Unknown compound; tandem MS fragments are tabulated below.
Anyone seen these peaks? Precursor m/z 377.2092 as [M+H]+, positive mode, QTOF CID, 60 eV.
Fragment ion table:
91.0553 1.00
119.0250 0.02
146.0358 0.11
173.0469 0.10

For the [M+H]+ case the neutral comes to 377.2092 - 1.0073 = 376.2019 Da.
formula_candidates=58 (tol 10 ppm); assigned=C21H24N6O; error=+2.0 ppm; rdbe=13
Can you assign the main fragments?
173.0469 C8H5N4O+, loss of C13H20N2
91.0553 C7H7+, loss of C14H18N6O; benzyl/tropylium
Fragments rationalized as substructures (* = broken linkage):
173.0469 *C(=O)c1ccc(-n2cncn2)nc1
91.0553 *Cc1ccccc1
All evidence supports C21H24N6O with the connectivity CC1CCN(C(=O)c2ccc(-n3cncn3)nc2)CCN1Cc1ccccc1.
